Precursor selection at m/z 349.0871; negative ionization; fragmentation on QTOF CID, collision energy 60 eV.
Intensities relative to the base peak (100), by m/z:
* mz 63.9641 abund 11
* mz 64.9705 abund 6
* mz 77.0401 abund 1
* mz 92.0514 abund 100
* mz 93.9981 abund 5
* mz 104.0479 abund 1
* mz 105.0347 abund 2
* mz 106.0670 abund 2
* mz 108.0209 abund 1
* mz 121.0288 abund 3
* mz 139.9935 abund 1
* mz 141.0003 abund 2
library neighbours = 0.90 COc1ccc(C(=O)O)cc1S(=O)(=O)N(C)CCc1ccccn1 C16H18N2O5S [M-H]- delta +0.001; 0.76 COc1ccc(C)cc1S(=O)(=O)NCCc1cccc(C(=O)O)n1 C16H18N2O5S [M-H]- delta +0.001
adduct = [M-H]-
formula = C16H18N2O5S
rdbe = 9
groups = carboxylic acid; methoxy; sulfonamide; benzene ring; pyridine
smiles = COc1ccc(C(=O)O)cc1S(=O)(=O)N(C)CCc1cccnc1
name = 4-methoxy-3-{methyl[2-(pyridin-3-yl)ethyl]sulfamoyl}benzoic acid
